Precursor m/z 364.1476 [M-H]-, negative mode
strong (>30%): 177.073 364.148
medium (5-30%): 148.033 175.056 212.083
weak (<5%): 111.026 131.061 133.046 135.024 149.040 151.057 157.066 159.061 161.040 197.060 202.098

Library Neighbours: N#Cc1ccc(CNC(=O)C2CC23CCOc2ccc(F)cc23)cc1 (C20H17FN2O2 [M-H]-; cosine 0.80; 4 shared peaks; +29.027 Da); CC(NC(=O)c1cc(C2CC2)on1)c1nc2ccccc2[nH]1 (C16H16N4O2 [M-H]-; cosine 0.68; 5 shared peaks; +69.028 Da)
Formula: C21H20FN3O2
Fragments: 212.083 C12H10N3O-; 177.073 C11H10FO-; 161.040 C10H6FO-; 151.057 C9H8FO-; 149.040 C9H6FO-; 131.061 C8H7N2-
Smiles: Cn1c(CNC(=O)C2CC23CCOc2ccc(F)cc23)nc2ccccc21
Instrument: Bruker timsTOF Pro 2
Collision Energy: stepped 20/40/60 eV
Ccs: 191.2
